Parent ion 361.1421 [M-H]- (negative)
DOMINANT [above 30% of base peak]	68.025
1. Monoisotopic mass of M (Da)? 362.1491
2. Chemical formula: C19H18N6O2
3. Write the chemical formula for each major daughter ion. 68.025 C2H2N3-
4. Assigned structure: c12cc(NC(=O)c3ccccc3Cn3cncn3)ccc1N(C(N)=O)CC2
5. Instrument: Orbitrap ID-X
6. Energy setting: NCE 30
